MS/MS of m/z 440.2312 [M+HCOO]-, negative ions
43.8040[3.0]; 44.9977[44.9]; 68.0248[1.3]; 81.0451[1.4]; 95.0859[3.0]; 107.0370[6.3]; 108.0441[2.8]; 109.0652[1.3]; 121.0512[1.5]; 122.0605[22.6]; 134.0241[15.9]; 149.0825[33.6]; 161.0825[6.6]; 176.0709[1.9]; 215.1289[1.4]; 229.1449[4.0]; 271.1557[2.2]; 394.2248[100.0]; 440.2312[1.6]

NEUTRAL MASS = 395.2321
FORMULA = C22H29N5O2
FRAGMENTS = 394.2248 C22H28N5O2-; 134.0241 C7H4NO2-; 122.0605 C7H8NO-
SMILES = COc1cccc(NC(=O)CCC2CCN(c3cc(NC4CC4)ncn3)CC2)c1
NAME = 3-{1-[6-(cyclopropylamino)pyrimidin-4-yl]piperidin-4-yl}-N-(3-methoxyphenyl)propanamide
INSTRUMENT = Orbitrap ID-X
COLLISION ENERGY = stepped or merged NCE 15/20/60
